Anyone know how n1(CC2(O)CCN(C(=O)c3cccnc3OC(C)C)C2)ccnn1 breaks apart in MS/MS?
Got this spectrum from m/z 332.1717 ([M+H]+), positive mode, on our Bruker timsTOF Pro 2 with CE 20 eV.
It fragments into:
82.066 Th, 213;
122.024 Th, 491;
141.103 Th, 78;
151.051 Th, 40;
151.098 Th, 43;
163.050 Th, 246;
164.071 Th, 125;
165.065 Th, 44;
165.069 Th, 39;
169.109 Th, 225;
191.081 Th, 37;
203.083 Th, 46;
221.093 Th, 52;
262.120 Th, 50;
290.125 Th, 999;
332.172 Th, 158
